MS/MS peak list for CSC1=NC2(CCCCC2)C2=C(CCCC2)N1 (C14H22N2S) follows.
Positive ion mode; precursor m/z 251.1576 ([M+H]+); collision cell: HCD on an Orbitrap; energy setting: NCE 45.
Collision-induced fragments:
    74.0059 22.2 "C2H4NS+"
    81.0699 14.5 "C6H9+"
    110.0965 17.3 "C7H12N+"
    175.1233 15.9 "C11H15N2+"
    178.1593 40.5 "C12H20N+"
    186.1280 11.6 "C13H16N+"
    203.1545 100.0 "C13H19N2+"
    234.1313 31.6 "C14H20NS+"
